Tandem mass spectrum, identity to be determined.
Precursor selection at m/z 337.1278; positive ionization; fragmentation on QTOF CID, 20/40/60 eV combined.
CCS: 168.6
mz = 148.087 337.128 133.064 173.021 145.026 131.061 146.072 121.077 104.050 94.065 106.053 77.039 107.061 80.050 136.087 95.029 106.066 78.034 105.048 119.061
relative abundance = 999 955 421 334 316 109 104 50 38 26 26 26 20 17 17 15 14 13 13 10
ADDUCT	[M+H]+
FORMULA	C16H15F3N4O
GROUPS	amide, aniline nitrogen, benzene ring, pyrrolidine, trifluoromethyl
SMILES	N1(C(=O)c2ccccc2C(F)(F)F)CCCC1c1ccc(N)nn1
NAME	6-{1-[2-(trifluoromethyl)benzoyl]pyrrolidin-2-yl}pyridazin-3-amine
